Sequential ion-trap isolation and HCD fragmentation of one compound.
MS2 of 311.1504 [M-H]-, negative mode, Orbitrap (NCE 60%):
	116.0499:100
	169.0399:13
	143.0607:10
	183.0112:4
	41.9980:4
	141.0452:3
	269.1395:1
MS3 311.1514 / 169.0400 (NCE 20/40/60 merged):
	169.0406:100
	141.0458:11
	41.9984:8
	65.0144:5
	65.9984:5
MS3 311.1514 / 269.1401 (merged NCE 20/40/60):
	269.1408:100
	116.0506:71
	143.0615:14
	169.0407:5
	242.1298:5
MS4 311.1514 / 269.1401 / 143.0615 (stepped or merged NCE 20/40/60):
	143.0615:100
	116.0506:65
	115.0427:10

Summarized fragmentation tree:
C17H19N4O2-, minus C7H14N2O gives C10H5N2O-
C17H19N4O2-, minus C2H2O gives C15H17N4O-, minus C6H10N2O gives C9H7N2-
Question: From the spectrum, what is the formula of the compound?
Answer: C17H20N4O2
Question: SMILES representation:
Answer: CC(=O)N1CCC(NC(=O)c2ccccc2-c2cn[nH]c2)CC1
